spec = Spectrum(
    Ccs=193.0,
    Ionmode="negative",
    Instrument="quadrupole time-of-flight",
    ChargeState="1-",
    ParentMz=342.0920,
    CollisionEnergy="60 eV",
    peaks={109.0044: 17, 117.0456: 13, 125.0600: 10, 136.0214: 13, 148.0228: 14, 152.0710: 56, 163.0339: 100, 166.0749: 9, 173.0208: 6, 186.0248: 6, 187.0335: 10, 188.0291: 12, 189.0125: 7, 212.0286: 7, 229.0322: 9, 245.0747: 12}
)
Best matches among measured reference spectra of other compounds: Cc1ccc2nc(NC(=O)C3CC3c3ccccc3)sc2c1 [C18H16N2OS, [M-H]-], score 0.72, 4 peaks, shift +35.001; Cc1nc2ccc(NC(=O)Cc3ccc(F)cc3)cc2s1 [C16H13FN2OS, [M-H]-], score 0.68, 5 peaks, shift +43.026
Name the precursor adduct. [M-H]-
Mass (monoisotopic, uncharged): 343.0991
Which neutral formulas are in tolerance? C17H17N3O3S (+0.6 ppm), C12H18ClN7OS (+3.1 ppm), C11H19F2N3O5S (-6.0 ppm); 76 CHNOPSFCl formulas within 10 ppm
Formula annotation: C17H17N3O3S
Mass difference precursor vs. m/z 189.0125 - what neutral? C8H11NO2
What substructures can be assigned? amide, benzene ring, thiazole
What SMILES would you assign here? Cc1nc2ccc(NC(=O)c3coc(C4CCOCC4)n3)cc2s1
Which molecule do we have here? N-(2-methyl-1,3-benzothiazol-6-yl)-2-(oxan-4-yl)-1,3-oxazole-4-carboxamide
